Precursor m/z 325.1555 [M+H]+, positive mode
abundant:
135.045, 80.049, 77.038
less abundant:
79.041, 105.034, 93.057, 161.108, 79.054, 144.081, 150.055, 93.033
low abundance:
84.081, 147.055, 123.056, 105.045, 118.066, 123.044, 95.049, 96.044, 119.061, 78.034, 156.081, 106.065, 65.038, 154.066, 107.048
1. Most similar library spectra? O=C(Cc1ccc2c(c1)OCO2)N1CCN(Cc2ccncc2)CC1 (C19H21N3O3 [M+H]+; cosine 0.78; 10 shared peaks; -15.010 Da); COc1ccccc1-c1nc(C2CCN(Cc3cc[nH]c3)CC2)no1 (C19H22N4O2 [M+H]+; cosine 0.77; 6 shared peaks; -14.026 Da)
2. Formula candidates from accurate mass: C10H22FN6O3P (+2.2 ppm), C19H20N2O3 (+2.6 ppm), C9H18F2N8O3 (+3.8 ppm), C11H24N4O5S (+4.6 ppm), C13H25ClN2O5 (+9.3 ppm); 43 CHNOPSFCl formulas within 10 ppm
3. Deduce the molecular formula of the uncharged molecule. C19H20N2O3
4. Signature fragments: 135.045 = methylenedioxybenzyl or methoxybenzoyl; 77.038 = phenyl
5. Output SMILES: c1cc2c(cc1CN(C(=O)c1ccncc1)C1CCCC1)OCO2
6. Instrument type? Bruker timsTOF Pro 2
7. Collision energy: 60 eV
8. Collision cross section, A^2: 180.8
